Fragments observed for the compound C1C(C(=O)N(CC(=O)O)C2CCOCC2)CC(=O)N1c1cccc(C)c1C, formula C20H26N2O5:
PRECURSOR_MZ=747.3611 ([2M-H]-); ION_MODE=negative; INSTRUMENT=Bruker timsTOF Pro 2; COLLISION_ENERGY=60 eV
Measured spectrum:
strong (>30%): 158.083 [C7H12NO3-] 182.118 [C10H16NO2-] 186.093 [C12H12NO-] 196.098 [C10H14NO3-] 329.186 [C19H25N2O3-] 373.177 [C20H25N2O5-]
medium (5-30%): 208.098 [C11H14NO3-] 216.105 [C13H14NO2-]
